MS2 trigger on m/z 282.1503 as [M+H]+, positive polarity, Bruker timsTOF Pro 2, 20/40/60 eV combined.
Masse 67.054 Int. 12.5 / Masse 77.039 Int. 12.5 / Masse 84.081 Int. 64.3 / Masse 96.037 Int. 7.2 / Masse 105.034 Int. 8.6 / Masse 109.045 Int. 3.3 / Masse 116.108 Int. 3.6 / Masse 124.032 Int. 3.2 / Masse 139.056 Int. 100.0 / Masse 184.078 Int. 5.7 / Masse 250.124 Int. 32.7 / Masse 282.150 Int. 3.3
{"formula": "C15H20FNO3", "smiles": "COCC1CCC1NC(=O)Cc1ccc(OC)c(F)c1"}
